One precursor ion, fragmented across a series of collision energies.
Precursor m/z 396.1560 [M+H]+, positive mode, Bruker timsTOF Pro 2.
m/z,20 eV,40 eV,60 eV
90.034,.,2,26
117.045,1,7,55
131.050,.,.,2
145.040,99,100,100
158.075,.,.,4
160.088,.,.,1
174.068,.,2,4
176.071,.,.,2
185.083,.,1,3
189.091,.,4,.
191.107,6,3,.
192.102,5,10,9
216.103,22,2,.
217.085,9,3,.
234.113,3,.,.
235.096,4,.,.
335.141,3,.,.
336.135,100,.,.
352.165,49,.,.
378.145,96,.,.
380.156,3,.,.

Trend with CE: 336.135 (C19H18N3O3+) dominant early, 145.040 (C8H5N2O+) dominant late.
Neutral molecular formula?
C21H21N3O5
Structure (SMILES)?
COc1cc2c(cc1OC)C(CC(=O)O)N(C(=O)c1cccc3cn[nH]c13)CC2
